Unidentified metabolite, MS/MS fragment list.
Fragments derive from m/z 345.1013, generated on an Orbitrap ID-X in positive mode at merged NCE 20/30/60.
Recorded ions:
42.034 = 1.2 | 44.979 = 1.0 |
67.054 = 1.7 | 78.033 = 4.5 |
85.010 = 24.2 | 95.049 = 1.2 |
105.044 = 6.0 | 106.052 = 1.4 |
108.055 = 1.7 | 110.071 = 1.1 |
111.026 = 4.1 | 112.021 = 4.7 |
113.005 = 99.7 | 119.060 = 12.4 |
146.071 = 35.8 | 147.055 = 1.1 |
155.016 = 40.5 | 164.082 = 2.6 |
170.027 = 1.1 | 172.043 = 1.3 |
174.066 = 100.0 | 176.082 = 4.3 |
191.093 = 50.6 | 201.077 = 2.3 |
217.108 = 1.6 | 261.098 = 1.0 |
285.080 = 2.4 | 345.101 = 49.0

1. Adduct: [M+H]+
2. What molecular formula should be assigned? C16H16N4O3S
3. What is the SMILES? Cc1cc2ncc(C(=O)NC(CC(=O)O)c3cccs3)c(C)n2n1
